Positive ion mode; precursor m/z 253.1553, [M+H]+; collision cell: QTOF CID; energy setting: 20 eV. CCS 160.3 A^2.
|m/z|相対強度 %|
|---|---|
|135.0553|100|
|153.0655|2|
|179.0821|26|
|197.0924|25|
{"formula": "C13H20N2O3", "neutral_losses": "C4H8 (butene) to 197.0924", "groups": "ester, alcohol, pyrazole", "smiles": "CC(C)(C)n1nc(C(=O)OCCO)cc1C1CC1"}
